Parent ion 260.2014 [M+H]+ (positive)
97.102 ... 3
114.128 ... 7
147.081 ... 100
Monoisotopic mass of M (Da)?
259.1936
Write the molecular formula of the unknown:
C17H25NO
Top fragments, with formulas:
147.081 C10H11O+, 114.128 C7H16N+
Structure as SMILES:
CC1(C)CC(CNC2CCCc3ccc(O)cc32)C1
Instrument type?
Bruker timsTOF Pro 2
Which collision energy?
20 eV
Collision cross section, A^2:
169.7
